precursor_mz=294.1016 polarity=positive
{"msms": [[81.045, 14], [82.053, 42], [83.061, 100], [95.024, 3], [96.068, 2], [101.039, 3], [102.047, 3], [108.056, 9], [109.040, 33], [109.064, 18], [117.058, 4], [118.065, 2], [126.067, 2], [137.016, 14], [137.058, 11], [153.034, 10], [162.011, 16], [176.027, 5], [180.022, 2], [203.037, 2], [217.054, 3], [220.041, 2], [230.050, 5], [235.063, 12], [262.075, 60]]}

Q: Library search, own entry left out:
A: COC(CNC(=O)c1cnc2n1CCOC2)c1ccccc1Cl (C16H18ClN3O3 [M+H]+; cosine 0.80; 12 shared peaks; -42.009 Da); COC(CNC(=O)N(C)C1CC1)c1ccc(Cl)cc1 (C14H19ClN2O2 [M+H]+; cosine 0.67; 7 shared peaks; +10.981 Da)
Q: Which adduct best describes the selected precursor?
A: [M+H]+
Q: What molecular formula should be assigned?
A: C14H16ClN3O2
Q: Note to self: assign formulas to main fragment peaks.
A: 262.075 C13H13ClN3O+; 162.011 C9H5ClN+; 109.040 C5H5N2O+; 83.061 C4H7N2+; 82.053 C4H6N2+
Q: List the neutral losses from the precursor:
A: CH4O (methanol) to 262.075
Q: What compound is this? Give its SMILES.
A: COC(CNC(=O)c1cncn1C)c1ccc(Cl)cc1
Q: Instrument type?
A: Bruker timsTOF Pro 2
Q: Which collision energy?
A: 40 eV
